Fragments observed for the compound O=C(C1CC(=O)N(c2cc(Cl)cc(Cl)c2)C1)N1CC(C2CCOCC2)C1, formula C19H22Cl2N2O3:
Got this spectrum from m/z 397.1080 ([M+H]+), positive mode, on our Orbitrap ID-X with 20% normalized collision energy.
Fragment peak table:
strong (over 30%): [224.128 [C12H18NO3+]]
medium (5 to 30%): [107.086 [C8H11+], 125.096 [C8H13O+], 173.987 [C7H6Cl2N+], 347.061, 397.108 [C19H23Cl2N2O3+]]
weak (up to 5%): [100.039 [C4H6NO2+], 123.081 [C8H11O+]]
